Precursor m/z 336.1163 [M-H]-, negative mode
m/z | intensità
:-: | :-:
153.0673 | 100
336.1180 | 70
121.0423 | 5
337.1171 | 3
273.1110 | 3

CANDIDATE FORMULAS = C14H19F4N3S (0.0 ppm), C16H17F2N3O3 (-0.7 ppm), C14H22F2NO4P (-5.6 ppm); 62 CHNOPSFCl formulas within 10 ppm
FORMULA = C16H17F2N3O3
PRECURSOR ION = C16H16F2N3O3-
SMILES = C(C)(NC(=O)c1ccc(=O)n(CCOC)n1)c1cc(F)ccc1F
INSTRUMENT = Bruker timsTOF Pro 2
COLLISION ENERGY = 20 eV
CCS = 181.4
